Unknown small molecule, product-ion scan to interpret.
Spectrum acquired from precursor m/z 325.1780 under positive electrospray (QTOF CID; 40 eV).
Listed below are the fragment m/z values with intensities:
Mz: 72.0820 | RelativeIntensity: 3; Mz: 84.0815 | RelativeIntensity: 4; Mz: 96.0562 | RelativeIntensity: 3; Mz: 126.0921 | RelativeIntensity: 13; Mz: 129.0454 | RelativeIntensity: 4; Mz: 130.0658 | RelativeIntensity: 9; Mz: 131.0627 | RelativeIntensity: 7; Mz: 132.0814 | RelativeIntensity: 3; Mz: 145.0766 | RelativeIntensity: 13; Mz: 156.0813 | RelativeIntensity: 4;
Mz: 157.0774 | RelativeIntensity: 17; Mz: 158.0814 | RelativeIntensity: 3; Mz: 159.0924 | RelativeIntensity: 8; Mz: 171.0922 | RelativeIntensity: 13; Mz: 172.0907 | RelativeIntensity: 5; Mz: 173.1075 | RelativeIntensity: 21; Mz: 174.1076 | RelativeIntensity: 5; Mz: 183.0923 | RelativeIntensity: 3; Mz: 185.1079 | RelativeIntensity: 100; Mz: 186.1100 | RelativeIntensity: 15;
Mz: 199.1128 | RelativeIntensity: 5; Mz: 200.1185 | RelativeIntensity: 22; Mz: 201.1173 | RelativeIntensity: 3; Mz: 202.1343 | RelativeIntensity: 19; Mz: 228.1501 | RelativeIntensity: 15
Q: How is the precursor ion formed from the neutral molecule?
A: [M+H]+
Q: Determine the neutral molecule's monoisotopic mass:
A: 324.1699
Q: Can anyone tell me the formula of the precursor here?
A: C17H21N6O+
Q: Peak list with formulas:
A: 200.1185 C12H14N3+, 185.1079 C12H13N2+, 173.1075 C11H13N2+
Q: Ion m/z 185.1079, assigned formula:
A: C12H13N2+
Q: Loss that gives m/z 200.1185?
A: C5H7N3O
Q: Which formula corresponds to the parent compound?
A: C17H20N6O
Q: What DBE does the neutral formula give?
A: 11
Q: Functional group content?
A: amide; aniline nitrogen; nitrile; benzene ring
Q: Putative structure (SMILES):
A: c1(C#N)ccccc1N1CCCN(C(=O)C(C)n2cncn2)CC1
